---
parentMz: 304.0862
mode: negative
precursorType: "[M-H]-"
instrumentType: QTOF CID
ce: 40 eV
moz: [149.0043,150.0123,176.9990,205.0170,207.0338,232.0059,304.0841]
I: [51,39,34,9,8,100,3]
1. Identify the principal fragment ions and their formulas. 232.0059 C11H5ClN2O2-; 150.0123 C8H5ClN-; 149.0043 C8H4ClN-
2. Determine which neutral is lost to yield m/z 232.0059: C4H10N
3. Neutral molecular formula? C15H16ClN3O2
4. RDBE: 9
5. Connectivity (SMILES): CN1CCCN(C(=O)c2cc3cc(Cl)ccc3[nH]2)CC1=O
6. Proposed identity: 4-(5-chloro-1H-indole-2-carbonyl)-1-methyl-1,4-diazepan-2-one
